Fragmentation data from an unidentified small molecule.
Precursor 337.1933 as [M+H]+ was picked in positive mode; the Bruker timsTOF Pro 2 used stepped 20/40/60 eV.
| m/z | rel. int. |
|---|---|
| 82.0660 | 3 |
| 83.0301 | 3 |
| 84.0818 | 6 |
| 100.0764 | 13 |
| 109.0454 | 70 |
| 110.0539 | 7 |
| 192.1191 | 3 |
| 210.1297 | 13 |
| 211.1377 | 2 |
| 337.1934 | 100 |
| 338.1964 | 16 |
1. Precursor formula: C18H26FN2O3+
2. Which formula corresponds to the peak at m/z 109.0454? C7H6F+
3. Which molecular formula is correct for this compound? C18H25FN2O3
4. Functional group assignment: amide, alcohol, secondary amine, benzene ring, piperidine, aryl fluoride
5. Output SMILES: O=C(N1CCC(OCc2ccc(F)cc2)CC1)C1(O)CCCNC1
